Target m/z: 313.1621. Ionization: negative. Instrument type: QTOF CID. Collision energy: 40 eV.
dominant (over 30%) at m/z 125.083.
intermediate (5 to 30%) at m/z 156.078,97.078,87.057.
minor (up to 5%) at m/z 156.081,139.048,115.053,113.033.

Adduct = [M+HCOO]-
Neutral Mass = 268.1648
Formula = C11H20N6O2
Fragments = 125.083 C5H9N4-; 97.078 C5H9N2-; 87.057 C3H7N2O-
Smiles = CC(NC(=O)C(C)n1nnnc1C(C)(C)C)C(N)=O
